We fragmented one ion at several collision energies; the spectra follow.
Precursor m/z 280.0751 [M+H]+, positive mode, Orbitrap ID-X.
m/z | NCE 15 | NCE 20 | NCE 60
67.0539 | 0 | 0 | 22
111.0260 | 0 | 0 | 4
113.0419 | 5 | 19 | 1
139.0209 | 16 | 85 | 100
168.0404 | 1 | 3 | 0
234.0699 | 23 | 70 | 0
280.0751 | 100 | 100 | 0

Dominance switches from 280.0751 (C12H14N3O3S+) to 139.0209 (C7H7OS+) across the collision energy range.
Q: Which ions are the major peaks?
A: 234.0699 C11H12N3OS+; 139.0209 C7H7OS+; 113.0419 C6H9S+
Q: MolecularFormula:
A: C12H13N3O3S
Q: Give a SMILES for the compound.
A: Cc1cc(C(=O)Nc2cnn(CC(=O)O)c2)sc1C
